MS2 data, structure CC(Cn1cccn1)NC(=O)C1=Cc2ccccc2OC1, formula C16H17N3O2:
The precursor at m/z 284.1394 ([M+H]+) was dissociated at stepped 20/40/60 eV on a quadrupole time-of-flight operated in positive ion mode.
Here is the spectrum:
S 30-100%: 115.0547, 131.0497, 159.0448, 216.1027
M 5-30%: 77.0387, 89.0386, 103.0546, 158.0608, 284.1399
W 0-5%: 109.0767
